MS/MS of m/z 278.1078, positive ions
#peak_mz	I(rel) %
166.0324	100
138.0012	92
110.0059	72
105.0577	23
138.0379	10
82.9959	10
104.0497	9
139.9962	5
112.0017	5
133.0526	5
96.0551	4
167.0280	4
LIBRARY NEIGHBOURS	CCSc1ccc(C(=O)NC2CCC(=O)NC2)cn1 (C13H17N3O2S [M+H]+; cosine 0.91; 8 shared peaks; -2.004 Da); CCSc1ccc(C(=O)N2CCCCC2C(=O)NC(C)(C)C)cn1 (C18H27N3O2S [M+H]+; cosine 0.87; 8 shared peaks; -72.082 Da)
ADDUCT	[M+H]+
CANDIDATE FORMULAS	C13H21Cl2NO (+1.8 ppm), C6H14F3N5O4 (+2.7 ppm), C12H15N5OS (+2.9 ppm), C8H15N5O6 (-6.2 ppm); 25 CHNOPSFCl formulas within 10 ppm
FORMULA	C12H15N5OS
PRECURSOR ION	C12H16N5OS+
FRAGMENTS	166.0324 C8H8NOS+, 138.0012 C6H4NOS+, 110.0059 C5H4NS+
SMILES	CCSc1ccc(C(=O)NCCc2nnc[nH]2)cn1
INSTRUMENT	Bruker timsTOF Pro 2
COLLISION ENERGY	40 eV
CCS	171.2
